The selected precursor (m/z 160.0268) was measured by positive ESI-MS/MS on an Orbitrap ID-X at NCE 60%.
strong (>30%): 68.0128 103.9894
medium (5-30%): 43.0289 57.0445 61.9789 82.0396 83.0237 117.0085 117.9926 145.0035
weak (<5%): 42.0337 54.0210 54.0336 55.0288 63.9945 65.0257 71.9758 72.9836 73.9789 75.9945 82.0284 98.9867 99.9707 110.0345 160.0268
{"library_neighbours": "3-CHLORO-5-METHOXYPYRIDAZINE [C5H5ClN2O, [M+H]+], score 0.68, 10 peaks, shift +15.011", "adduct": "[M+H]+", "candidate_formulas": "C4H6N3O2P (-1.5 ppm), C5H6ClN3O (-2.6 ppm)", "formula": "C5H6ClN3O", "precursor_ion": "C5H7ClN3O+", "neutral_losses": "CH3 (a methyl radical) to 145.0035", "smiles": "COc1cc(Cl)nnc1N"}
